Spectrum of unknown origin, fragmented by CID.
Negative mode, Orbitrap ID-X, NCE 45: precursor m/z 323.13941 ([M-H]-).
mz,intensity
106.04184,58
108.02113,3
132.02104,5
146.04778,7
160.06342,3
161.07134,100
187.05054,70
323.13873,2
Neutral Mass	324.1474
Precursor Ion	C19H19N2O3-
Formula	C19H20N2O3
Groups	amide, lactam, benzene ring
Smiles	CCOc1ccc(CC(=O)Nc2ccc3c(c2)CC(=O)N3C)cc1
